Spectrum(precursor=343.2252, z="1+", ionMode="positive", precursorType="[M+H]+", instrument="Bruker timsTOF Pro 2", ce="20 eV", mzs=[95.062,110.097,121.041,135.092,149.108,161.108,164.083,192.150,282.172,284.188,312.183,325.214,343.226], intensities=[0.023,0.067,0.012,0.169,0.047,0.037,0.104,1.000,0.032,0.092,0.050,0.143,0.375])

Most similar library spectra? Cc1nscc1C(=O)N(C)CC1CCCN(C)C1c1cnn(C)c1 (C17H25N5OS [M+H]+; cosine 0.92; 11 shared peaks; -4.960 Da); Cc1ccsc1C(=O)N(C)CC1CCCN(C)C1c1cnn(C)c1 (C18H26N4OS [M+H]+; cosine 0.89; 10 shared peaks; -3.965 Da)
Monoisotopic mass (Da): 342.2168
Formulas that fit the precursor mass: C17H30F4O2 (-0.8 ppm), C18H26N6O (+3.3 ppm), C15H30N6OS (-6.6 ppm), C20H35ClS (+9.1 ppm); 25 CHNOPSFCl formulas within 10 ppm
Give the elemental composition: C18H26N6O
Annotate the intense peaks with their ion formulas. 325.214 C18H25N6+, 192.150 C11H18N3+, 135.092 C8H11N2+
Translate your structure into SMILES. Cc1cnc(C(=O)N(C)CC2CCCN(C)C2c2cnn(C)c2)cn1
